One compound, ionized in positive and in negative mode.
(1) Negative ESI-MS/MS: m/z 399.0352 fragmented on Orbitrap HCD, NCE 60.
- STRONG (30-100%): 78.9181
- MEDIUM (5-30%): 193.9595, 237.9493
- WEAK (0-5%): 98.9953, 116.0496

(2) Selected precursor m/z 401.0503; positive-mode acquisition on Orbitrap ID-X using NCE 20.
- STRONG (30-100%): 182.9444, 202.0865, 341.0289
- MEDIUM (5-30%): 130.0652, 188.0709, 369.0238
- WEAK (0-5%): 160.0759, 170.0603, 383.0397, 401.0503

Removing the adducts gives 400.0425 from 399.0352 as [M-H]-, 400.0430 from 401.0503 as [M+H]+.
FORMULA: C19H17BrN2O3
FRAGMENTS: from the [M+H]+ precursor, 369.0238 C18H14BrN2O2+, 341.0289 C17H14BrN2O+, 202.0865 C12H12NO2+, 182.9444 C7H4BrO+, 130.0652 C9H8N+
SMILES: COC(=O)C(Cc1c[nH]c2ccccc12)NC(=O)c1ccc(Br)cc1
